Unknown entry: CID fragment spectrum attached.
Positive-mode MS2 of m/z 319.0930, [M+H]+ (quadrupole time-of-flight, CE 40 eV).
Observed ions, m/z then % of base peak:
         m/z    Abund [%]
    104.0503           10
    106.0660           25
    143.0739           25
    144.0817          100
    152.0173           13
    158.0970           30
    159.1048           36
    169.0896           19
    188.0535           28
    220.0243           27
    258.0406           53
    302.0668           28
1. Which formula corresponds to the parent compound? C13H16F2N2O3S
2. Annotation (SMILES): NC(=O)CC1CCN(c2ccccc2S(=O)(=O)C(F)F)C1
